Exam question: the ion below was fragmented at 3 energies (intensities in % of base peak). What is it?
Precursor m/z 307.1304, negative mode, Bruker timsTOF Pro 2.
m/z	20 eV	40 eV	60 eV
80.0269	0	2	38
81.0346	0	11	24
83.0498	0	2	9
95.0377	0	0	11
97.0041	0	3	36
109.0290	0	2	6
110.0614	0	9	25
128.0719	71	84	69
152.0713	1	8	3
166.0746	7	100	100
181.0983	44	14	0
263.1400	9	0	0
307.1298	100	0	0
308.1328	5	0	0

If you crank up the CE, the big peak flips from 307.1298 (C15H19N2O5-) to 166.0746 (C8H10N2O2-).
Q: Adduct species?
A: [M-H]-
Q: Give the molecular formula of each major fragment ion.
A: 181.0983 C9H13N2O2-, 166.0746 C8H10N2O2-, 128.0719 C6H10NO2-, 110.0614 C6H8NO-, 95.0377 C5H5NO-, 81.0346 C5H5O-, 80.0269 C5H4O-
Q: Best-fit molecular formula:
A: C15H20N2O5
Q: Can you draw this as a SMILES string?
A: Cc1ccc(C(=O)N(C)CC(=O)N2CCCC(C(=O)O)C2)o1
